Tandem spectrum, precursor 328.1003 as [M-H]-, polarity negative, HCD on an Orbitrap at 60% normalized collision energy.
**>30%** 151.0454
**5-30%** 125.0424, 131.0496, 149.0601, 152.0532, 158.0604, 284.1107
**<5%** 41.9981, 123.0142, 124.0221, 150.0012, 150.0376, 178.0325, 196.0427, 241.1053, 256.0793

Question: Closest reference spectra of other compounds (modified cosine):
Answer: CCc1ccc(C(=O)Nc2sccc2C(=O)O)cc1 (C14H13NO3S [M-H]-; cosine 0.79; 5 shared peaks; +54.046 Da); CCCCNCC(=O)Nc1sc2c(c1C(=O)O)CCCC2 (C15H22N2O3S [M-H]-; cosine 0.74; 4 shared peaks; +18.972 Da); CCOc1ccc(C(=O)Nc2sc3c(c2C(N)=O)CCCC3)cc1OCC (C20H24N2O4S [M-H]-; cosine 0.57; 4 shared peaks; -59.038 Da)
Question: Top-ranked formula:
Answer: C18H19NO3S
Question: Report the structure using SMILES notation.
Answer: O=C(CCc1ccccc1)Nc1sc2c(c1C(=O)O)CCCC2
